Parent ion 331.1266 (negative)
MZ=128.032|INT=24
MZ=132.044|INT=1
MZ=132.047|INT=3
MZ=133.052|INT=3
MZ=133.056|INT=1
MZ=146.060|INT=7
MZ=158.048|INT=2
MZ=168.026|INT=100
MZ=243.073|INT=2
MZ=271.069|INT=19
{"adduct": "[M-H]-", "candidate_formulas": "C18H18F2N2O2 (+0.7 ppm), C13H21F5N2S (-2.1 ppm), C10H25N2O8P (-2.9 ppm), C11H24O11 (+6.1 ppm), C10H23ClF2N6S (-6.8 ppm); 61 CHNOPSFCl formulas within 10 ppm", "formula": "C18H18F2N2O2", "rdbe": "10", "smiles": "COc1cccc2c1N(CC(=O)Nc1cc(F)cc(F)c1)CCC2", "name": "N-(3,5-difluorophenyl)-2-(8-methoxy-1,2,3,4-tetrahydroquinolin-1-yl)acetamide", "instrument": "Bruker timsTOF Pro 2", "collision_energy": "40 eV", "ccs": "177.8"}
